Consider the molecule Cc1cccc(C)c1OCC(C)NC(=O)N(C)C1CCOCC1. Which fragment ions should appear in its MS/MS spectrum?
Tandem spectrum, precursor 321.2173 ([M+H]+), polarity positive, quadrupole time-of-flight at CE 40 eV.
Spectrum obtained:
67.055 17
70.066 2
83.049 100
85.065 38
105.070 8
115.087 15
116.107 33
121.066 6
127.087 16
199.145 13
Ion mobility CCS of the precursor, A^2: 182.3
